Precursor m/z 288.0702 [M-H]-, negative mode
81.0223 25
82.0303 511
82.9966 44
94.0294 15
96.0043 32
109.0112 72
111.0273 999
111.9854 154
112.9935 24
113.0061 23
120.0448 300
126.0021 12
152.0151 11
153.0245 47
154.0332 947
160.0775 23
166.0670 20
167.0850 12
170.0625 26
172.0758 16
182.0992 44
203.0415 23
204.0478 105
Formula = C15H15NO3S
Fragments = 154.0332 C7H8NOS-, 153.0245 C7H7NOS-, 120.0448 C7H6NO-, 111.0273 C6H7S-, 109.0112 C6H5S-, 96.0043 C5H4S-, 82.9966 C4H3S-, 82.0303 C4H4NO-
Groups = carboxylic acid, amide, benzene ring, thiophene
Smiles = O=C(CCc1cccs1)NCc1ccc(C(=O)O)cc1
Instrument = Bruker timsTOF Pro 2
Collision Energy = 40 eV
Ccs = 175.4
